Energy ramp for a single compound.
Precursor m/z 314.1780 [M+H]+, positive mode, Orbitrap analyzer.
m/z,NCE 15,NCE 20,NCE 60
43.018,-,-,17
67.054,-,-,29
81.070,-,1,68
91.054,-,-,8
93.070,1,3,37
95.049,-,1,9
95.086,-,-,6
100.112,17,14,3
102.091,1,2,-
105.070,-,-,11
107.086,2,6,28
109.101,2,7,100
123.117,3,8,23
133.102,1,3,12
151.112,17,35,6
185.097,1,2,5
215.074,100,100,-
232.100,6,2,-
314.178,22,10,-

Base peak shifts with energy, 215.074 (C10H15O3S+) first, then 109.101 (C8H13+) at the top of the ramp.
{"formula": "C16H27NO3S", "smiles": "CC1(C)C2CCC1(CS(=O)(=O)NC1CCCCC1)C(=O)C2"}
